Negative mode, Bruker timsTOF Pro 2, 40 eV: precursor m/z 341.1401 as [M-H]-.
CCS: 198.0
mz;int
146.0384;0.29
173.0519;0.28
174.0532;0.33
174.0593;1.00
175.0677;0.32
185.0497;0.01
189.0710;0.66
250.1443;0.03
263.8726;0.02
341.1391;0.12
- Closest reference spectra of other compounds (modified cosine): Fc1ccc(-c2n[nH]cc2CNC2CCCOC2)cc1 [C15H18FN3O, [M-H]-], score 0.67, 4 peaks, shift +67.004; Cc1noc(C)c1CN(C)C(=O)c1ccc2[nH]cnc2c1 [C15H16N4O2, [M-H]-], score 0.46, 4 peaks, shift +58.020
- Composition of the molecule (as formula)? C16H18F4N4
- Molecular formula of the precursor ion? C16H17F4N4-
- Identify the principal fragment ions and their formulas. 175.0677 C10H8FN2-; 174.0593 C10H7FN2-; 173.0519 C10H6FN2-
- Which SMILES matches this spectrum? Fc1ccc(C(NC2CCN(CC(F)(F)F)C2)c2ncc[nH]2)cc1
